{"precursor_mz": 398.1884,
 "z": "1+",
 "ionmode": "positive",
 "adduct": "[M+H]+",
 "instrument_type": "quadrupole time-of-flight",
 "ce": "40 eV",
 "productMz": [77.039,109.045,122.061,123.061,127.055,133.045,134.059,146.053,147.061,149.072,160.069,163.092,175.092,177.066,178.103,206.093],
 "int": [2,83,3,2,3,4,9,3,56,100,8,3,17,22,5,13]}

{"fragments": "206.093 C10H12N3O2+, 177.066 C9H9N2O2+, 175.092 C12H12F+, 147.061 C10H8F+, 109.045 C7H6F+", "diagnostic_ions": "109.045 = fluorobenzyl", "formula": "C22H24FN3O3", "rdbe": "12", "groups": "methoxy; secondary amine; benzene ring; aryl fluoride", "smiles": "COc1ccc(-c2noc(CNC3(Cc4ccc(F)cc4)CCOCC3)n2)cc1"}
